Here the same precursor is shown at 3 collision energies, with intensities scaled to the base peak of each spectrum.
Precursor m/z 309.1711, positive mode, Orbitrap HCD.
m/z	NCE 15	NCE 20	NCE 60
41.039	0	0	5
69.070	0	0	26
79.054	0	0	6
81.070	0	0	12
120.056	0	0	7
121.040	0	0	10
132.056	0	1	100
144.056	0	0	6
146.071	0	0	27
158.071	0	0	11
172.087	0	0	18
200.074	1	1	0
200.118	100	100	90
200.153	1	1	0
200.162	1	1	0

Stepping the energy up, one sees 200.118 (C12H14N3+) lose its lead to 132.056 (C7H6N3+).
1. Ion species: [M+H]+
2. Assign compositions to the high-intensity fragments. 200.118 C12H14N3+; 172.087 C10H10N3+; 158.071 C9H8N3+; 146.071 C8H8N3+; 132.056 C7H6N3+; 81.070 C6H9+; 69.070 C5H9+
3. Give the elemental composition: C18H20N4O
4. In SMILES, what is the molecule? Cc1cccnc1OCC1CCN(c2cccc(C#N)n2)CC1
